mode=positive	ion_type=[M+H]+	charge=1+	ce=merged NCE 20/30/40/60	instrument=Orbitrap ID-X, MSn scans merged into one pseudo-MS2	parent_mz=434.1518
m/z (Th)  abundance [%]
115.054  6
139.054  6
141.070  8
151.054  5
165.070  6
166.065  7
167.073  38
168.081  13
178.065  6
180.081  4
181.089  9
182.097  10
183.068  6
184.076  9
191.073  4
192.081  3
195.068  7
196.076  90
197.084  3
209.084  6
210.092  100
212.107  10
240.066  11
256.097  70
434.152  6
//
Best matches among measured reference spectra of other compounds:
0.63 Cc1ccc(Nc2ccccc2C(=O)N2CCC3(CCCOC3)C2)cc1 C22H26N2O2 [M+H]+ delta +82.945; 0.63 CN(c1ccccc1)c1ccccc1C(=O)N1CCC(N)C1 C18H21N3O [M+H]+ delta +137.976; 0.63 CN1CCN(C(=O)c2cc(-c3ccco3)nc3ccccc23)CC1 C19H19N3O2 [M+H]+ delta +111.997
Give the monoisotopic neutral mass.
433.1445
Give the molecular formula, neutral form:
C26H24ClNO3
Main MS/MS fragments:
256.097 C15H14NO3+, 210.092 C14H12NO+, 196.076 C13H10NO+, 168.081 C12H10N+, 167.073 C12H9N+
Degrees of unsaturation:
15
What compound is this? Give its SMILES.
CC(Oc1ccc2ncc(C=CC(=O)O)c(C3CC3)c2c1)c1c(Cl)cccc1C1CC1
